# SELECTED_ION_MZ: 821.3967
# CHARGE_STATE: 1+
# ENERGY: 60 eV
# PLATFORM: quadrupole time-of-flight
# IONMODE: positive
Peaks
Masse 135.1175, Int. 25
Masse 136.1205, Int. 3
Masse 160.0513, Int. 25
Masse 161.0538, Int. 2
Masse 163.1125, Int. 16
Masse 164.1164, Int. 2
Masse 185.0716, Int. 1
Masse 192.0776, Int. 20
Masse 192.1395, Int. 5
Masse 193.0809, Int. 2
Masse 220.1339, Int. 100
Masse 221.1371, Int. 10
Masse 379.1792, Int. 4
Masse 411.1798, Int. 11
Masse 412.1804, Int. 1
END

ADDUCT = [2M+H]+
NEUTRAL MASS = 410.1954
FORMULA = C22H26N4O4
PRECURSOR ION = C44H53N8O8+
SMILES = COC(=O)c1n[nH]c2ccc(NC(=O)CNC(=O)C34CC5CC(CC(C5)C3)C4)cc12
